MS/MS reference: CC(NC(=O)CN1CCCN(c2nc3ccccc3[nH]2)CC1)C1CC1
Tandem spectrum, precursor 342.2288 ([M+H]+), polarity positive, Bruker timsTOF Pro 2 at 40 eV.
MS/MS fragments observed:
**tall, over 30%** 174.1032 [C10H12N3+]; 160.0877 [C9H10N3+]
**medium, 5 to 30%** 342.2298 [C19H28N5O+]; 274.1669 [C14H20N5O+]; 229.1458 [C13H17N4+]; 212.1190 [C13H14N3+]; 200.1192 [C12H14N3+]; 186.1032 [C11H12N3+]; 172.0877 [C10H10N3+]; 146.0719 [C8H8N3+]; 134.0723 [C7H8N3+]; 96.0816 [C6H10N+]
